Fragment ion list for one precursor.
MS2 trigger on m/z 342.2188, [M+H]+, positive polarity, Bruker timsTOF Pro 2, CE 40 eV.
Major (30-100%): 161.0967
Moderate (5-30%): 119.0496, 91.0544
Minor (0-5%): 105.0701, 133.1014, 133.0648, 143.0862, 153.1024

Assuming [M+H]+, subtracting the adduct gives 342.2188 - 1.0073 = 341.2115 Da for the neutral.
28 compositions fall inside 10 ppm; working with C20H27N3O2 (+3.5 ppm; RDBE 9).
Which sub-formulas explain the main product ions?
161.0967 C11H13O+, loss of C9H15N3O
119.0496 C8H7O+, loss of C12H21N3O
91.0544 C7H7+, loss of C13H21N3O2; benzyl/tropylium
The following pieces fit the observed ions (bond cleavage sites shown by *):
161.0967 *Cc1cccc2c1OC(C)(C)C2
The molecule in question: [(2,2-dimethyl-2,3-dihydro-1-benzofuran-7-yl)methyl]({[2-(1-methyl-1H-pyrazol-4-yl)oxolan-3-yl]methyl})amine (C20H27N3O2), SMILES C(NCc1cccc2c1OC(C)(C)C2)C1CCOC1c1cnn(C)c1.
